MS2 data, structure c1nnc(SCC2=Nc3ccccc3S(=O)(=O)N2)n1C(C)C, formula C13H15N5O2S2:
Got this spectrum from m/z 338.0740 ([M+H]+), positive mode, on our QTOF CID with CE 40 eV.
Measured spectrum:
| m/z | rel. int. |
|---|---|
| 70.041 | 13 |
| 92.050 | 25 |
| 108.045 | 12 |
| 114.013 | 6 |
| 119.061 | 6 |
| 131.062 | 3 |
| 138.002 | 3 |
| 156.012 | 29 |
| 183.023 | 15 |
| 196.031 | 3 |
| 214.995 | 2 |
| 215.039 | 8 |
| 226.995 | 100 |
| 279.002 | 5 |
| 296.028 | 9 |
CCS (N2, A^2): 171.7
